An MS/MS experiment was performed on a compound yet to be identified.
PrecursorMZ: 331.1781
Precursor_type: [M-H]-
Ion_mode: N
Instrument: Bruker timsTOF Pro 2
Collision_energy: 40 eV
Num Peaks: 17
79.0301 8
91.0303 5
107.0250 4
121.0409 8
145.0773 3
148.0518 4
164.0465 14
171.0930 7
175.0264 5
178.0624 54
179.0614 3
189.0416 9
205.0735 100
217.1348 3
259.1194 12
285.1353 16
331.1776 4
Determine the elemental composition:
C17H24N4O3
Write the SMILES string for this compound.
CCOC1CC(Nc2c(C#N)c(=O)n(C)c(=O)n2C)C12CCCC2
